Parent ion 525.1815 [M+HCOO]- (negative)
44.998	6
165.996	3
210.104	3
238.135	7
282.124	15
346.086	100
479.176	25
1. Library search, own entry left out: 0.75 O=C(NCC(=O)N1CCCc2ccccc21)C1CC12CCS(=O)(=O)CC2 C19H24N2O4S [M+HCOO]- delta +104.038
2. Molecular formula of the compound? C25H28N4O4S
3. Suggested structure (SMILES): CC(NC(=O)C1CCN(S(=O)(=O)c2ccc(C#N)cc2)CC1)C(=O)N1CCCc2ccccc21
4. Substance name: 1-(4-CYANOBENZENESULFONYL)-N-[1-OXO-1-(1,2,3,4-TETRAHYDROQUINOLIN-1-YL)PROPAN-2-YL]PIPERIDINE-4-CARBOXAMIDE
5. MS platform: Orbitrap ID-X
6. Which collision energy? 20% (normalized)
